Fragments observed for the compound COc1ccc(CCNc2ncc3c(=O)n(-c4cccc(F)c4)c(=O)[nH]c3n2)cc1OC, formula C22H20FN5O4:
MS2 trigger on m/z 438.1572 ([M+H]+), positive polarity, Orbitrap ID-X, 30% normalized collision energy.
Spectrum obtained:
# M, 5-30%
150.0675
# S, 30-100%
165.0911 [C10H13O2+]
